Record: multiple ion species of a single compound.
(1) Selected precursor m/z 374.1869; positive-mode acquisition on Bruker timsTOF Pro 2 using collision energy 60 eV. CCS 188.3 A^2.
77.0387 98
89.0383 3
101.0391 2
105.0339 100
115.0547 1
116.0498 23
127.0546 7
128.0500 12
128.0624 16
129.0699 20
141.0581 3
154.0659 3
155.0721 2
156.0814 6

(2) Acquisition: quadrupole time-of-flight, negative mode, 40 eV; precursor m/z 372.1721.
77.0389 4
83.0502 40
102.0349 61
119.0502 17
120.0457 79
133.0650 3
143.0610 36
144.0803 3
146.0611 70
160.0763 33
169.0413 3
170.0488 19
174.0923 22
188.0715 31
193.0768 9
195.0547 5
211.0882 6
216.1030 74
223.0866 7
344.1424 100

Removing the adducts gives 373.1796 from 374.1869 as [M+H]+, 373.1794 from 372.1721 as [M-H]-.
1. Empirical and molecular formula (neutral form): C23H23N3O2
2. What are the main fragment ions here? from the [M+H]+ precursor, 129.0699 C10H9+; 128.0624 C10H8+; 116.0498 C8H6N+; 105.0339 C7H5O+; 77.0387 C6H5+
3. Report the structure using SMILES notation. N#Cc1ccc(C2(NC(=O)C3CCN(C(=O)c4ccccc4)C3)CCC2)cc1
